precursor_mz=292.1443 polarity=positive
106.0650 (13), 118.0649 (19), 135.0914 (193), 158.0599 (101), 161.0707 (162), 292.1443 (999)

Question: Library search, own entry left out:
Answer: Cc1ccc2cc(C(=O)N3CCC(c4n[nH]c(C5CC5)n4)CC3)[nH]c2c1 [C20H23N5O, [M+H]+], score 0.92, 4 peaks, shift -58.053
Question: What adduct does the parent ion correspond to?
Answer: [M+H]+
Question: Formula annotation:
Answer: C18H17N3O
Question: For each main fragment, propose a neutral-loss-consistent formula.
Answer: 161.0707 C9H9N2O+, 158.0599 C10H8NO+, 135.0914 C8H11N2+
Question: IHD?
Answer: 12
Question: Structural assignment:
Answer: Cc1cccc2cc(C(=O)N3CCc4ncccc4C3)[nH]c12
Question: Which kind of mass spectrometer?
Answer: Orbitrap ID-X
Question: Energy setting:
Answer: NCE 20%
